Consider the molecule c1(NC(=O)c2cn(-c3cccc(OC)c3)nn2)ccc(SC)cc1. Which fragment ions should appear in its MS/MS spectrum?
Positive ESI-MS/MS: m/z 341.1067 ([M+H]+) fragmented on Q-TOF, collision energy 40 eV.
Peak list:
1) 107.0496 = 0.07 C7H7O+
2) 111.0265 = 0.12 C6H7S+
3) 116.0496 = 0.12
4) 123.0684 = 0.14
5) 132.0448 = 0.23
6) 133.0519 = 0.23
7) 138.0375 = 0.54 C7H8NS+
8) 144.0448 = 1.00
9) 146.0608 = 0.12
10) 147.0678 = 0.16
11) 159.0318 = 0.08
12) 174.0561 = 0.10
13) 223.0869 = 0.18
14) 249.1026 = 0.11
15) 265.0971 = 0.15
16) 266.1033 = 0.09
